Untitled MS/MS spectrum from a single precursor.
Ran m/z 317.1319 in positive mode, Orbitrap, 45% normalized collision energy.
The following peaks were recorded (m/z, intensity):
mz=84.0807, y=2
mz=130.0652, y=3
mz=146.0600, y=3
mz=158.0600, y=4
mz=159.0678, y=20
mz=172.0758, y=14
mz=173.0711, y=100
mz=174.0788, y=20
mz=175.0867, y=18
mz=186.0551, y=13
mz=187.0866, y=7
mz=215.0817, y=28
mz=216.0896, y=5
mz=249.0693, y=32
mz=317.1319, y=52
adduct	[M+H]+
neutral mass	316.1245
precursor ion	C17H21N2O2S+
formula	C17H20N2O2S
rdbe	9
groups	amide; thioether; pyridine; furan
smiles	O=C(CSC1CCCC1)NCc1ccnc(-c2ccco2)c1
